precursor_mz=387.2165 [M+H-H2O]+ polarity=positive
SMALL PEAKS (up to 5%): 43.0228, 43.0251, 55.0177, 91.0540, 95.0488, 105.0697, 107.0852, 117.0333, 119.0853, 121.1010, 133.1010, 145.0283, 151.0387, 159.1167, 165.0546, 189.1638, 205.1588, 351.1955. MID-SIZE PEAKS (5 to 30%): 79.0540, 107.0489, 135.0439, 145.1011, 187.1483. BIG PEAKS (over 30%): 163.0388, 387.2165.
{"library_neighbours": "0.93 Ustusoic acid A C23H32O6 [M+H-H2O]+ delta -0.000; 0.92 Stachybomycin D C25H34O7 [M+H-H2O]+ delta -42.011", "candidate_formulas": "C23H32O6 (-0.2 ppm), C16H32N6O4S (-1.9 ppm), C12H25F5N10 (+3.5 ppm); 38 CHNOPSFCl formulas within 5 ppm", "formula": "C23H32O6", "fragments": "187.1483 C14H19+; 163.0388 C9H7O3+; 145.1011 C11H13+", "groups": "aldehyde, phenol, alcohol, benzene ring", "smiles": "CC1CCC2C(C)(C)C(O)C(O)CC2(C)C12Cc1c(O)cc(CO)c(C=O)c1O2", "name": "Mer NF5003B", "main_genus": "Stachybotrys", "instrument": "Orbitrap ID-X", "collision_energy": "merged NCE 20/45/60"}
